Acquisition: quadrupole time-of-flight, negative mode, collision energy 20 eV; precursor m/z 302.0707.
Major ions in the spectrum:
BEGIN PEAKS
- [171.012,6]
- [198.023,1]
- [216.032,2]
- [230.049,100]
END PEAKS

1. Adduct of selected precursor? [M-H]-
2. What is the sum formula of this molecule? C12H17NO6S
3. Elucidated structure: COc1cccc(S(=O)(=O)N(C)CCC(=O)O)c1OC
4. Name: 3-(N-methyl-2,3-dimethoxybenzenesulfonamido)propanoic acid
